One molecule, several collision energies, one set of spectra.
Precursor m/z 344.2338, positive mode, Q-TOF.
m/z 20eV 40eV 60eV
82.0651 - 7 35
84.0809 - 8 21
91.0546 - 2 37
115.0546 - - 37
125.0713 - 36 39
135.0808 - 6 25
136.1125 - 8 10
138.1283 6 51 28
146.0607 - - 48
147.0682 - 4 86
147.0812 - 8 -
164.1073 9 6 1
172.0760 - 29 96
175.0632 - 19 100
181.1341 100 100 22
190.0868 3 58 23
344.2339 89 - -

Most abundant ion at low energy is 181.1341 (C10H17N2O+); at high energy it is 175.0632 (C10H9NO2+).
{"adduct": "[M+H]+", "fragments": "190.0868 C11H12NO2+; 181.1341 C10H17N2O+; 175.0632 C10H9NO2+; 172.0760 C11H10NO+; 147.0682 C9H9NO+; 146.0607 C9H8NO+; 138.1283 C9H16N+; 135.0808 C9H11O+", "formula": "C20H29N3O2", "smiles": "C=C(C)CN1CCC(NC(=O)N2CCc3ccc(OC)cc3C2)CC1"}
